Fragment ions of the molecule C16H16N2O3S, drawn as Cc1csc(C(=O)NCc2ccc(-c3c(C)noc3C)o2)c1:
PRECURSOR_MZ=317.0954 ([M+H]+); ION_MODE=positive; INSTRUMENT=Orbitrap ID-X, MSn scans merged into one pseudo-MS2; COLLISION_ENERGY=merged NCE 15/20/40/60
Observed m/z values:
high, >30%: m/z 53.039 125.005 134.060 176.071
mid, 5-30%: m/z 44.979 65.038 68.979 77.038 79.054 91.042 95.049 97.010 106.065 119.036 317.095
low, <5%: m/z 43.018 136.075 158.060 164.070 275.085
